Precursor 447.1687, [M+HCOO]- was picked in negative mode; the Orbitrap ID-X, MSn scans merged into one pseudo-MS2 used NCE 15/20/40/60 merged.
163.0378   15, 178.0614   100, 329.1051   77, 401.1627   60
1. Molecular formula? C20H23FN4O4
2. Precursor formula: C21H24FN4O6-
3. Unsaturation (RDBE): 11
4. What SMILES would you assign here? COCCCn1c(C(=O)Nc2ccc(C)c(F)c2)cc2c(=O)n(C)c(=O)n(C)c21
